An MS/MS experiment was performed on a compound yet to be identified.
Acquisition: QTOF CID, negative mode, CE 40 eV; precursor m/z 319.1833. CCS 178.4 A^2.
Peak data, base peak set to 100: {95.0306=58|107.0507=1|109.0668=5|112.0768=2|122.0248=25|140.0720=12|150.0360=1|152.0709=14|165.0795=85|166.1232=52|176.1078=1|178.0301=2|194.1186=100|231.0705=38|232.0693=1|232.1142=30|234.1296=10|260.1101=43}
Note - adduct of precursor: [M-H]-. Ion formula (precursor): C18H24FN2O2-. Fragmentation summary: 194.1186 C11H16NO2-, 165.0795 C9H11NO2-, 95.0306 C6H4F-. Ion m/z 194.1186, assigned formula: C11H16NO2-. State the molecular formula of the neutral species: C18H25FN2O2. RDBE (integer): 7. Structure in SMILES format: CC(C)NC(=O)CC1(C(=O)NCc2ccc(F)cc2)CCCC1.
